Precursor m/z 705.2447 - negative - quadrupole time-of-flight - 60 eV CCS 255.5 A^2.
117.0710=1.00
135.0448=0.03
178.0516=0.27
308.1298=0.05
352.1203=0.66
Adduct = [2M-H]-
Formula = C20H19NO5
Fragments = 352.1203 C20H18NO5-; 308.1298 C19H18NO3-; 178.0516 C9H8NO3-; 135.0448 C8H7O2-; 117.0710 C9H9-
Smiles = O=C(O)C1CN(C(=O)c2cccc3c2OCCO3)CC1c1ccccc1
Name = rac-(3R,4R)-1-(2,3-dihydro-1,4-benzodioxine-5-carbonyl)-4-phenylpyrrolidine-3-carboxylic acid
